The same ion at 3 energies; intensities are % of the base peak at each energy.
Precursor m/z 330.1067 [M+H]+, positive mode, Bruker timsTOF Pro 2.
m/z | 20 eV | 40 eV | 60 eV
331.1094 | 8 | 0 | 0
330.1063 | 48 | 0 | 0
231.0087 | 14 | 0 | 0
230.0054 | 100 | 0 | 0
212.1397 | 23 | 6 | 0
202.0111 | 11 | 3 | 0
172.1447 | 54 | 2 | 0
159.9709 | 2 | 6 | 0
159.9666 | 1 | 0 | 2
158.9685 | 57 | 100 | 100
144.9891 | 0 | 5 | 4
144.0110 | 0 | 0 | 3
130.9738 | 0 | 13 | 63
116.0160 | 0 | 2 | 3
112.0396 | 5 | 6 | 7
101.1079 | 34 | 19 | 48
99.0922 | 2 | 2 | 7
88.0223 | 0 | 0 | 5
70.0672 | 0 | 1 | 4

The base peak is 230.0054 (C7H8N3O2S2+) when the collision energy is low and 158.9685 (C4H3N2OS2+) when it is high.
FRAGMENTS	230.0054 C7H8N3O2S2+, 212.1397 C10H18N3O2+, 202.0111 C6H8N3OS2+, 172.1447 C8H18N3O+, 158.9685 C4H3N2OS2+, 130.9738 C3H3N2S2+, 101.1079 C5H13N2+
FORMULA	C12H19N5O2S2
SMILES	CN1CCN(C(=O)CN(C)C(=O)CSc2nncs2)CC1
